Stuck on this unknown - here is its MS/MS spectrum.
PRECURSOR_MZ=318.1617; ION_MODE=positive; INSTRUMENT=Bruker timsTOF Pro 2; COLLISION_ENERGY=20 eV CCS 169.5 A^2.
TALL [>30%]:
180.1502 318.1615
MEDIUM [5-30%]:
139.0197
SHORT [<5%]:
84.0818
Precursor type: [M+H]+. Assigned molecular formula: C17H20FN3O2. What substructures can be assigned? amide; phenol; benzene ring; piperidine; pyrazole; aryl fluoride. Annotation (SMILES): c1c(F)ccc(C(=O)N2CCC(c3cnn(CC)c3)CC2)c1O.
